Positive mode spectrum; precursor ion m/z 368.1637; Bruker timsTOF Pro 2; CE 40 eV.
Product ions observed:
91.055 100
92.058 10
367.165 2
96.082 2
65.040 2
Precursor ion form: [M+H]+
Formula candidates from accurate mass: C17H25N3O4S (-0.4 ppm), C17H23ClFN5O (-3.0 ppm), C9H21F4N7O4 (-7.3 ppm); 71 CHNOPSFCl formulas within 10 ppm
Give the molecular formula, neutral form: C17H25N3O4S
Name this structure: 3-methyl-N-(1-{2-[(methylsulfamoyl)methyl]pyrrolidin-1-yl}-1-oxopropan-2-yl)benzamide
Can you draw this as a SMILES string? c1(C(=O)NC(C)C(=O)N2CCCC2CS(=O)(=O)NC)cccc(C)c1
